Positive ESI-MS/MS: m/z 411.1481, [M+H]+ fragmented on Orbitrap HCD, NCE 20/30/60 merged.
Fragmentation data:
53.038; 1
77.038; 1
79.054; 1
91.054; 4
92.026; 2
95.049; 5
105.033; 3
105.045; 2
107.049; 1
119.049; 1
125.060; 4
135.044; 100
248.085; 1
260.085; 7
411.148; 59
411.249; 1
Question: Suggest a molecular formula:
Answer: C21H22N4O3S
Question: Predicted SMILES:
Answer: CCn1c(CNC(=O)c2ccc(OC)cc2)nnc1SCC(=O)c1ccccc1
